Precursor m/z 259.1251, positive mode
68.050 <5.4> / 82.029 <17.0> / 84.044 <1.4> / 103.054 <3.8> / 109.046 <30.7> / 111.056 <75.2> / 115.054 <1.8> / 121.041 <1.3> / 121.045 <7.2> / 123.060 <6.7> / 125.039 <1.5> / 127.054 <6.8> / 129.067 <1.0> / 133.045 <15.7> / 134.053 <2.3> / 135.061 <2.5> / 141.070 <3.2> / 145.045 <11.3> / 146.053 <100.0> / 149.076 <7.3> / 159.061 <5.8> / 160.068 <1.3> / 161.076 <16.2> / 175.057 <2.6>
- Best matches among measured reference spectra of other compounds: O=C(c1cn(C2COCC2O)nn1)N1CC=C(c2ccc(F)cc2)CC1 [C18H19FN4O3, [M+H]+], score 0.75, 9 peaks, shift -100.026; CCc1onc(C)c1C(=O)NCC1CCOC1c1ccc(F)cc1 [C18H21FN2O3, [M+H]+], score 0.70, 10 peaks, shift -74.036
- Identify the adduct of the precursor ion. [M+H]+
- Monoisotopic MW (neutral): 258.1168
- Which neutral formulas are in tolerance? C13H20FO2P (-2.6 ppm), C15H15FN2O (+3.8 ppm), C7H19FN4O3S (+6.3 ppm), C10H21F2O3P (-7.0 ppm), C18H14N2 (+8.2 ppm); 15 CHNOPSFCl formulas within 10 ppm
- Suggest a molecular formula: C15H15FN2O
- Fragment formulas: 161.076 C11H10F+; 146.053 C10H7F+; 111.056 C5H7N2O+; 109.046 C7H6F+; 82.029 C4H4NO+
- m/z 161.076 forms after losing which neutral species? C4H6N2O
- Is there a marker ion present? 109.046 = fluorobenzyl
- Please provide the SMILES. C#CCNC(=O)N1CC=C(c2ccc(F)cc2)CC1
- MS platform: Bruker timsTOF Pro 2
- Collision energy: 40 eV
- Collision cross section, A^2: 163.0
